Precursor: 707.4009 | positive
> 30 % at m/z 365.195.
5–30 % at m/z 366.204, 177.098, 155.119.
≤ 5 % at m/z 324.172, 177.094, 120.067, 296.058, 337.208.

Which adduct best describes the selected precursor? [2M+Na]+
Neutral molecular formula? C19H26N4O2
Propose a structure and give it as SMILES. CC(C)c1ccc(-c2noc(CN3CCC(CC(N)=O)CC3)n2)cc1
Instrument: Bruker timsTOF Pro 2
Which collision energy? 40 eV
CCS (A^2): 259.2
